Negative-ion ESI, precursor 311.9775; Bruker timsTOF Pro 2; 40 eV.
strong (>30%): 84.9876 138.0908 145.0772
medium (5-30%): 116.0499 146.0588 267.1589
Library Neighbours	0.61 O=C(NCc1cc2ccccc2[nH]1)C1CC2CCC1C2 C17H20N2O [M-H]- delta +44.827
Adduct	[M-H]-
Candidate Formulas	C12H9Cl2N3OS (+1.4 ppm), C11H3F3N3O3P (-5.2 ppm), C7H8F5NO3S2 (-5.8 ppm), C15H7NO3S2 (-6.3 ppm); 65 CHNOPSFCl formulas within 10 ppm
Formula	C12H9Cl2N3OS
Groups	amide, benzene ring, aryl chloride
Smiles	O=C(NC1(c2ccc(Cl)c(Cl)c2)CC1)c1cnns1
